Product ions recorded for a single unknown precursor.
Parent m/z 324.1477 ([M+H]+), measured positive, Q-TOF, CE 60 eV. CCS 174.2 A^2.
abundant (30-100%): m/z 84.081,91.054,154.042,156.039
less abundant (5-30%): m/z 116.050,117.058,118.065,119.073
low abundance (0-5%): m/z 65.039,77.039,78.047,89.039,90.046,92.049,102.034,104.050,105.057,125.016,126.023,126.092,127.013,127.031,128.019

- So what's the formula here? C16H22ClN3O2
- Functional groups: amide; aniline nitrogen; benzene ring; piperidine; aryl chloride
- Enter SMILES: CC(=O)NC1CCCN(C(=O)CNc2cccc(C)c2Cl)C1
